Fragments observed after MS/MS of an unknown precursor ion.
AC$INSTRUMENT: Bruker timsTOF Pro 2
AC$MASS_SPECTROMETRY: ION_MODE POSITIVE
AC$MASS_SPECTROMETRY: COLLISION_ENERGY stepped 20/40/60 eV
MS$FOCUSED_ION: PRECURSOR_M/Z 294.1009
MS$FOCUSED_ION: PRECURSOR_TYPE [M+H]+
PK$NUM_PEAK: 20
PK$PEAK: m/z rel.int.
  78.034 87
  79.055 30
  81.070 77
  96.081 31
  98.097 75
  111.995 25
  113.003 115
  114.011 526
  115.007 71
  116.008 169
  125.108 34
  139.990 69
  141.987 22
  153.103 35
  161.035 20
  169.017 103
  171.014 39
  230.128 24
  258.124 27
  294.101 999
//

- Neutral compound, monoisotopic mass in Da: 293.0931
- What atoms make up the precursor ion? C14H17ClN3O2+
- Key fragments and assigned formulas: 169.017 C7H6ClN2O+, 114.011 C5H5ClN+, 78.034 C5H4N+
- What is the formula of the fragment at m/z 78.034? C5H4N+
- Determine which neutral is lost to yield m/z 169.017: C7H11NO
- Composition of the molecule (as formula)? C14H16ClN3O2
- Total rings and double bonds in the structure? 8
- Which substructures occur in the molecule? amide; lactam; pyridine; piperazine; aryl chloride
- Which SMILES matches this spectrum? O=C1CN(C(=O)c2ccncc2Cl)C2CCCCC2N1
